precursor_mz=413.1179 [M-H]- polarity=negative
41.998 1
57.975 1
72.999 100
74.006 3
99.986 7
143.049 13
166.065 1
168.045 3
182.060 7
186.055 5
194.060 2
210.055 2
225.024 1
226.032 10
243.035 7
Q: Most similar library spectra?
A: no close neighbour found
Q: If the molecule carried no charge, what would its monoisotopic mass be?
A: 414.1249
Q: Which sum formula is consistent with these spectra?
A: C21H22N2O5S
Q: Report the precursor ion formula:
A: C21H21N2O5S-
Q: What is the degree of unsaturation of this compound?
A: 12
Q: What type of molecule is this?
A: Carboxylic acids and derivatives / Amino acids, peptides, and analogues
Q: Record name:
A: nafcillin
Q: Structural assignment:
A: CCOc1ccc2ccccc2c1C(=O)NC1C(=O)N2C1SC(C)(C)C2C(=O)O
Q: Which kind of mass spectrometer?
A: Orbitrap ID-X
Q: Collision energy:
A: 60% (normalized)
